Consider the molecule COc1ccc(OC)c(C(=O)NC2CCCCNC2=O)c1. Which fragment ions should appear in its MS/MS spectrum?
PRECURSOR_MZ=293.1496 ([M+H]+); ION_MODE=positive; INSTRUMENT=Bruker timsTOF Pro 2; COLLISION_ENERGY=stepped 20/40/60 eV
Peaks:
| m/z | rel. int. | ion |
|---|---|---|
| 77.0393 | 80 | C6H5+ |
| 79.0184 | 32 | C5H3O+ |
| 92.0260 | 42 | C6H4O+ |
| 94.0421 | 25 | C6H6O+ |
| 107.0135 | 67 | C6H3O2+ |
| 107.0501 | 58 | C7H7O+ |
| 109.0656 | 23 | C7H9O+ |
| 122.0371 | 119 | C7H6O2+ |
| 150.0325 | 72 |  |
| 165.0557 | 999 | C9H9O3+ |
| 275.1395 | 23 | C15H19N2O3+ |
| 293.1503 | 68 | C15H21N2O4+ |
Ion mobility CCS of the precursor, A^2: 167.4
